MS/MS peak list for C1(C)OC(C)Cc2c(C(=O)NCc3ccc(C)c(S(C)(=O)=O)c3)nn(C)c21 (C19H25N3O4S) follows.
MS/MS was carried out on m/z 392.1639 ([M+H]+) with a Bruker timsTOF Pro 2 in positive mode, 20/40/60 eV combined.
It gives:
77.0386 27 C6H5+ | 91.0544 26 C7H7+ | 103.0544 40 C8H7+ | 104.0620 66 C8H8+ | 120.0583 22 | 149.0711 624 C8H9N2O+ | 183.0478 378 C9H11O2S+ | 185.0450 26 | 191.0818 45 C10H11N2O2+ | 193.0976 1000 C10H13N2O2+ | 210.1239 26 C10H16N3O2+ | 331.1268 37 | 349.1569 37 | 374.1533 22 C19H24N3O3S+ | 392.1646 326 C19H26N3O4S+
